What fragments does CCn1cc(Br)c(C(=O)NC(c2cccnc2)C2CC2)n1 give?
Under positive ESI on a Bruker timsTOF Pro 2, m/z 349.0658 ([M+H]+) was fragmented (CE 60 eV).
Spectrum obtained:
large (above 30% of base peak)	117.0577,130.0655,172.9348
medium (5-30%)	80.0501,89.0392,90.0465,103.0547,115.0545,132.0810,200.9659
CCS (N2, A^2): 181.5
